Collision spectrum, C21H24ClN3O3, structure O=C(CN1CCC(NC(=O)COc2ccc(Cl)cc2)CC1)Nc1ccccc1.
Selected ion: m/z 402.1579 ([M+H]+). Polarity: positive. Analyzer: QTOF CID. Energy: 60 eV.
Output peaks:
70.0658 5 C4H8N+
77.0391 4 C6H5+
82.0658 7 C5H8N+
84.0811 2 C5H10N+
94.0657 4 C6H8N+
95.0734 6 C6H9N+
96.0813 11 C6H10N+
106.0655 17 C7H8N+
110.0608 5 C6H8NO+
110.9998 7 C6H4Cl+
111.0683 100 C6H9NO+
113.0159 5 C6H6Cl+
125.0843 3 C7H11NO+
141.0107 20 C7H6ClO+
238.0635 13 C12H13ClNO2+
CCS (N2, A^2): 208.0
